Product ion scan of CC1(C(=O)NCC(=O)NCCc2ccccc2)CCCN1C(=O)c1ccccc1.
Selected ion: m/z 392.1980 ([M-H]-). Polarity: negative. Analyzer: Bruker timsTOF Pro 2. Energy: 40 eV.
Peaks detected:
73.042(6) C2H5N2O- / 77.039(6) C6H5- / 91.056(9) C7H7- / 99.020(42) C3H3N2O2- / 119.052(6) C8H7O- / 120.046(51) C7H6NO- / 137.047(5) C7H7NO2- / 146.060(40) C9H8NO- / 155.083(100) C7H11N2O2- / 167.082(37) C8H11N2O2- / 167.089(5) / 175.088(63) C10H11N2O- / 177.103(23) C10H13N2O- / 203.083(9) C11H11N2O2- / 245.127(9) C14H17N2O2- / 288.135(54) C15H18N3O3-
